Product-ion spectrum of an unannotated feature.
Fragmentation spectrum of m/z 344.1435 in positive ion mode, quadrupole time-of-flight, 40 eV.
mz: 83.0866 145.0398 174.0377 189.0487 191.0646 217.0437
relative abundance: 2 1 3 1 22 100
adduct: [M+H]+
neutral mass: 343.1354
precursor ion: C18H22N3O2S+
fragments: 217.0437 C11H9N2OS+, 191.0646 C10H11N2S+, 174.0377 C10H8NS+
formula: C18H21N3O2S
rdbe: 10
groups: amide; benzene ring; thiazole
smiles: Cc1csc(-c2cccc(NC(=O)C(=O)NCC3CCCC3)c2)n1
